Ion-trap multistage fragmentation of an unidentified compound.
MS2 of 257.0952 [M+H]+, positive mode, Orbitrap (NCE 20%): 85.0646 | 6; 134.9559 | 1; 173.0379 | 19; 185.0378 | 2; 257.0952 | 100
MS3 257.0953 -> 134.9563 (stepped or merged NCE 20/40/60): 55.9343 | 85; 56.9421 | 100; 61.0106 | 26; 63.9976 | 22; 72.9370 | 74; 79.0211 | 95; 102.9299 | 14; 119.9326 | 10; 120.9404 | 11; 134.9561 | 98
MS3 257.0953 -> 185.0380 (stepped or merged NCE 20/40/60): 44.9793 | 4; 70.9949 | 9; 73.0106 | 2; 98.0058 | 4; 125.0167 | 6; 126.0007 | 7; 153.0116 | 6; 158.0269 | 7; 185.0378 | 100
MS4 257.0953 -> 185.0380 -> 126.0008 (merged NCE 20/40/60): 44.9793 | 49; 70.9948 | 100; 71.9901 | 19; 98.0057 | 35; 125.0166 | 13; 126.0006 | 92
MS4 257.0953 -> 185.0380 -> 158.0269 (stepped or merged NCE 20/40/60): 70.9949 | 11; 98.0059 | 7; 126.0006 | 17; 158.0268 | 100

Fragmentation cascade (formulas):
C11H17N2O3S+ -(C4H8O)-> C7H9N2O2S+ -(C2H5NO)-> C5H4NOS+
C11H17N2O3S+ -(C4H8O)-> C7H9N2O2S+ -(CHN)-> C6H8NO2S+
1. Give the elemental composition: C11H16N2O3S
2. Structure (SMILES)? C(Nc1nc(C)c(C(=O)OC)s1)C1CCCO1
